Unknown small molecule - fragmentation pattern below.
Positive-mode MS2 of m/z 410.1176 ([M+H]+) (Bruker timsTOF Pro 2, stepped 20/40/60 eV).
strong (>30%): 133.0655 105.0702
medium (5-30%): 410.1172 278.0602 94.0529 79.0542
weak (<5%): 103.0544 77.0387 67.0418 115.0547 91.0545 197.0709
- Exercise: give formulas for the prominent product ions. 133.0655 C9H9O+, 105.0702 C8H9+, 94.0529 C5H6N2+
- The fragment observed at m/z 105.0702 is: C8H9+
- Notable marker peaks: 77.0387 = phenyl
- Best-fit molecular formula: C21H19N3O4S
- Top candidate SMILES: O=C(NC1CCOc2ccccc21)c1ccc(S(=O)(=O)Nc2ccncc2)cc1
